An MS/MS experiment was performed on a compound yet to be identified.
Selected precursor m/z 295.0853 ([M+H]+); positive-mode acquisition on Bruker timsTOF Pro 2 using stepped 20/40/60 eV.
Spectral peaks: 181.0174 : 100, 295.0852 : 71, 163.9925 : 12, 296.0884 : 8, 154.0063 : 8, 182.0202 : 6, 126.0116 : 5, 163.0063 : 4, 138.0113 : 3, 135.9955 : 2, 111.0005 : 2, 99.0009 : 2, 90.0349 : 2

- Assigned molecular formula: C14H15ClN2O3
- Molecule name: 7-chloro-3-[(3-hydroxyoxan-3-yl)methyl]-3,4-dihydroquinazolin-4-one
- Structure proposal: O=c1c2ccc(Cl)cc2ncn1CC1(O)CCCOC1
